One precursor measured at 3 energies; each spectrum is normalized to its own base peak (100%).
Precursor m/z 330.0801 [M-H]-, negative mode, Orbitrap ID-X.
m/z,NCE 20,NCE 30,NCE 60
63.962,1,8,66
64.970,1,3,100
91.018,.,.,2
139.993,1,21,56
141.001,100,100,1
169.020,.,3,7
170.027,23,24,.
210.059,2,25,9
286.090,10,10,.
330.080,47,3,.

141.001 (C6H5O2S-) dominates at low energy and 64.970 (HO2S-) at high energy.
1. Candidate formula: C17H17NO4S
2. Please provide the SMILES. c1cc(C(=O)O)ccc1S(=O)(=O)N(C)C1CCc2ccccc21
